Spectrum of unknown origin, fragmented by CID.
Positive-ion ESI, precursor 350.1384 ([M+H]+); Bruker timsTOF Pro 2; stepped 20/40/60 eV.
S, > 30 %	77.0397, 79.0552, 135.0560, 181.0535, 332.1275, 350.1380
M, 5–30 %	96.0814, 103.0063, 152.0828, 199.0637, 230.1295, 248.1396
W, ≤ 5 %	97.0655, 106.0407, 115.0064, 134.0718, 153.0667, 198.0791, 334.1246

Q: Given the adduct [M+H]+, what is the neutral mass? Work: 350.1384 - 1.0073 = 349.1311 Da.
Taking C16H20ClN5O2 from the 72 candidates at 10 ppm (+1.6 ppm error, RDBE 9).
Diagnostic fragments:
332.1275 C16H19ClN5O+, loss of water (H2O)
181.0535 C9H10ClN2+, loss of C7H11N3O2
135.0560 C7H7N2O+, loss of C9H14ClN3O
79.0552 C6H7+, loss of C10H14ClN5O2
77.0397 C6H5+, loss of C10H16ClN5O2
Possible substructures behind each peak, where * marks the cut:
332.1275 *C1CC(Cn2cc(Cl)cn2)CC1NC(=O)c1cc(C2CC2)[nH]n1
181.0535 *C1CC(Cn2cc(Cl)cn2)CC1*
135.0560 *C(=O)c1cc(C2CC2)[nH]n1
Compound: O=C(NC1CC(Cn2cc(Cl)cn2)CC1O)c1cc(C2CC2)[nH]n1; Formula: C16H20ClN5O2
